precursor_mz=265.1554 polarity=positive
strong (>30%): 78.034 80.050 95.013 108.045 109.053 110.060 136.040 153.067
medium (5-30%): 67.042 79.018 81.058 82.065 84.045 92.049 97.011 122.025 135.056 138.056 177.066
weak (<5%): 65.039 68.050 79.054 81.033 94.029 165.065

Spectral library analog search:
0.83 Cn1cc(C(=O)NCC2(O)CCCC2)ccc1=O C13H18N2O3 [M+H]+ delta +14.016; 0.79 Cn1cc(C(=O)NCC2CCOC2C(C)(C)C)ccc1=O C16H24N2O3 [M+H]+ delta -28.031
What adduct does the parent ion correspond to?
[M+H]+
Molecule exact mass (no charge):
264.1474
Possible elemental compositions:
C7H20N8OS (+0.2 ppm), C11H21FN2O4 (-1.6 ppm), C14H20N2O3 (+2.8 ppm), C9H21ClN6O (+6.0 ppm), C14H20F4 (-7.5 ppm); 13 CHNOPSFCl formulas within 10 ppm
Empirical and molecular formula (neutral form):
C14H20N2O3
Which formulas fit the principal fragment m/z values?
153.067 C7H9N2O2+, 136.040 C7H6NO2+, 110.060 C6H8NO+, 109.053 C6H7NO+, 108.045 C6H6NO+, 95.013 C5H3O2+, 80.050 C5H6N+, 78.034 C5H4N+
Tentative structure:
CCC(NC(=O)c1ccc(=O)n(C)c1)C1CCCO1
Instrument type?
Bruker timsTOF Pro 2
Which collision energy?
60 eV
Collision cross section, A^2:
169.3
